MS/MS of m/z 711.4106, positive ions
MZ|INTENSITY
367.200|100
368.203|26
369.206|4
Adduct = [2M+Na]+
Formula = C20H28N2O3
Instrument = Bruker timsTOF Pro 2
Collision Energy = 60 eV
Ccs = 267.6
